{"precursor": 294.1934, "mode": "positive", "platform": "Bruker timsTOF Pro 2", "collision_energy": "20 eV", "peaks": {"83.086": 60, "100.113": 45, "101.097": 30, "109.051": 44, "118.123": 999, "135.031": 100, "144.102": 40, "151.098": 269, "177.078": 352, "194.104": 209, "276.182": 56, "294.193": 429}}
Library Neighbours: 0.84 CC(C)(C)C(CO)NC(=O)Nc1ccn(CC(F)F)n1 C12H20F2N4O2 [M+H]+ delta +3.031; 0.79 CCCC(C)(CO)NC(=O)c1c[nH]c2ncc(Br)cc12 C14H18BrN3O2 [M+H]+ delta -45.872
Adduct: [M+H]+
Candidate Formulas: C11H24FN5O3 (-0.7 ppm), C14H23N5O2 (+3.2 ppm), C14H31NOS2 (+4.8 ppm), C13H27NO6 (+7.8 ppm); 9 CHNOPSFCl formulas within 10 ppm
Formula: C14H23N5O2
Name: 1-[4-cyano-1-(propan-2-yl)-1H-pyrazol-3-yl]-3-[(2S)-1-hydroxy-3,3-dimethylbutan-2-yl]urea
Smiles: CC(C)n1cc(C#N)c(NC(=O)NC(CO)C(C)(C)C)n1
